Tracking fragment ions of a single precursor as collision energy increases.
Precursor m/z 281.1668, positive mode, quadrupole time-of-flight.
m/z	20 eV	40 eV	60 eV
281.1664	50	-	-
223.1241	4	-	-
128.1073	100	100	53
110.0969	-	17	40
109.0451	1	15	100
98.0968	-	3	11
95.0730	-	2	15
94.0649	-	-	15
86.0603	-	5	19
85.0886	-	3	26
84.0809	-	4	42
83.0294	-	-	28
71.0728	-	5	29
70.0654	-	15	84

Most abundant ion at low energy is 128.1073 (C7H14NO+); at high energy it is 109.0451 (C7H6F+).
What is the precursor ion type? [M+H]+
Which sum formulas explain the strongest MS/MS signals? 128.1073 C7H14NO+; 110.0969 C7H12N+; 109.0451 C7H6F+; 98.0968 C6H12N+; 95.0730 C6H9N+; 94.0649 C6H8N+; 86.0603 C4H8NO+; 85.0886 C5H11N+
Provide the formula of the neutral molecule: C15H21FN2O2
Predicted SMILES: Fc1ccccc1CNC(=O)CN1CC(C)OC(C)C1
